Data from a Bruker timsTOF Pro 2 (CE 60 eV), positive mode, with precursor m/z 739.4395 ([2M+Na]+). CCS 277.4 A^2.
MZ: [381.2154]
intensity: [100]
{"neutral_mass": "358.2256", "formula": "C21H30N2O3"}
